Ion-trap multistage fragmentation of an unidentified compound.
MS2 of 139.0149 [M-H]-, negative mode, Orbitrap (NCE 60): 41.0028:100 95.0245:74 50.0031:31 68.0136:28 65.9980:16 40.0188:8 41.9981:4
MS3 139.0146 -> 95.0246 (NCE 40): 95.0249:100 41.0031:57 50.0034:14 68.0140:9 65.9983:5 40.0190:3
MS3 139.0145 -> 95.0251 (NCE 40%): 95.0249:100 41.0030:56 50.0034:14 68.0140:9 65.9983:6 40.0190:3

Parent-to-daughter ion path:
C5H3N2O3- -(CO2)-> C4H3N2O-
C5H3N2O3- -(CO2)-> C4H3N2O-
Molecular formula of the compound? C5H4N2O3. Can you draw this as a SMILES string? O=C(O)c1c[nH]ncc1=O.
